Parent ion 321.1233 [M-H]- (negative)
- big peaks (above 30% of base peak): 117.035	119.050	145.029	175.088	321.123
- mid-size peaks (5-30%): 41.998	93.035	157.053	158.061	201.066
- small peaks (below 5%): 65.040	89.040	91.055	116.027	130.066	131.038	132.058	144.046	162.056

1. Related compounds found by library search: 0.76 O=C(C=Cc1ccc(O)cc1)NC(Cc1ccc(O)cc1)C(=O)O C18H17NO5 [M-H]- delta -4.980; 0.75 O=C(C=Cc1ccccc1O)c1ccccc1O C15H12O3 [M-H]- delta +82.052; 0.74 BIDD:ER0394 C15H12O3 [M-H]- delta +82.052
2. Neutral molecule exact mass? 322.1317
3. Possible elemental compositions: C14H27ClN2S2 (+0.5 ppm), C15H22F3O2P (-1.2 ppm), C7H18F4N8S (-1.7 ppm), C11H19F5N2O3 (-3.1 ppm), C19H18N2O3 (-3.6 ppm); 24 CHNOPSFCl formulas within 5 ppm
4. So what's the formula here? C19H18N2O3
5. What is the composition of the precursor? C19H17N2O3-
6. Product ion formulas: 175.088 C10H11N2O-; 158.061 C10H8NO-; 145.029 C9H5O2-; 119.050 C8H7O-; 117.035 C8H5O-
7. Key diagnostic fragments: 41.998 = cyanate
8. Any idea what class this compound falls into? Organoheterocyclic compounds / Indoles and derivatives
9. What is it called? N-(p-Coumaroyl) Serotonin
10. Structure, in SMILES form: O=C(C=Cc1ccc(O)cc1)NCCc1c[nH]c2ccc(O)cc12
11. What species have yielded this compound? Carthamus tinctorius, Amorphophallus konjac and others
12. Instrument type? Orbitrap ID-X, MSn scans merged into one pseudo-MS2
13. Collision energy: merged NCE 20/30/40/60
